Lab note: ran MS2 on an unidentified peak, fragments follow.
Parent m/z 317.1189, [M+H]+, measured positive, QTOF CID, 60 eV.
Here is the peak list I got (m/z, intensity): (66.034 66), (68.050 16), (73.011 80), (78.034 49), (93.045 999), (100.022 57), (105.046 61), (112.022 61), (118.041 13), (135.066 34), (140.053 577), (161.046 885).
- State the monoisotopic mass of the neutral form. 316.1106
- What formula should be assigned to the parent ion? C14H17N6OS+
- Which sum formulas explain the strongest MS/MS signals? 161.046 C7H5N4O+, 140.053 C7H10NS+, 135.066 C6H7N4+, 100.022 C4H6NS+, 66.034 C4H4N+
- The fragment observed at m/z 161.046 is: C7H5N4O+
- Which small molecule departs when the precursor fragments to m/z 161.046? C7H12N2S
- From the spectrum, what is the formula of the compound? C14H16N6OS
- How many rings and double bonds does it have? 10
- Functional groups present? urea; pyridine; thiazole
- Write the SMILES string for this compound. N(C(=O)NC(C)(C)c1nc(C)cs1)c1nnc2ccccn12
